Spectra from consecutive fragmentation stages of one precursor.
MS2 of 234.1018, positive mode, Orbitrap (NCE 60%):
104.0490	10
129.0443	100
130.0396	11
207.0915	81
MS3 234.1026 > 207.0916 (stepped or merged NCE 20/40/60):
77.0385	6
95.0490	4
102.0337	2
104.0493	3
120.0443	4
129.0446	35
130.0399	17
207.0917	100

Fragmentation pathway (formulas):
C15H12N3+ -(CHN)-> C14H11N2+
Adduct	[M+H-H2O]+
Formula	C15H13N3O
Smiles	NC1N=C(c2ccccc2)c2ccccc2NC1=O
